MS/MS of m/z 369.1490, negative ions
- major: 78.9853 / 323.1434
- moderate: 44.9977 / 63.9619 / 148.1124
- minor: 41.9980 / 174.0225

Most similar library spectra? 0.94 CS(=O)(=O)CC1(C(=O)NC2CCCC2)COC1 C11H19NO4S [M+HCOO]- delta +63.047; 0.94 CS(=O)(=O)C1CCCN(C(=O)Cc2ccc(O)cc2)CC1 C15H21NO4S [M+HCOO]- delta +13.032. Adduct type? [M+HCOO]-. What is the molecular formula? C16H24N2O3S. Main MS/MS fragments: 323.1434 C16H23N2O3S-, 78.9853 CH3O2S-, 63.9619 O2S-. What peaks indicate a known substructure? 41.9980 = cyanate. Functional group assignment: sulfone, urea, benzene ring, pyrrolidine. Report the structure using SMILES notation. CC(C)(C)c1ccc(NC(=O)N2CCC(S(C)(=O)=O)C2)cc1. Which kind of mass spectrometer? Orbitrap ID-X. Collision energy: merged NCE 15/20/60.
